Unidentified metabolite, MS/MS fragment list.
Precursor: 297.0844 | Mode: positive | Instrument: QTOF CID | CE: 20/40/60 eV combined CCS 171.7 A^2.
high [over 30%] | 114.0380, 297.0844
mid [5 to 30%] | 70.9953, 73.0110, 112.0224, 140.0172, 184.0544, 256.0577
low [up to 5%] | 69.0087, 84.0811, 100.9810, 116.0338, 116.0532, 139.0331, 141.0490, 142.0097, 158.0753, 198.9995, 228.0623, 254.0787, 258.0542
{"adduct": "[M+H]+", "formula": "C12H16N4OS2", "smiles": "Cc1nc(C)c(C(=O)Nc2nnc(CC(C)C)s2)s1", "name": "2,4-dimethyl-N-[5-(2-methylpropyl)-1,3,4-thiadiazol-2-yl]-1,3-thiazole-5-carboxamide"}
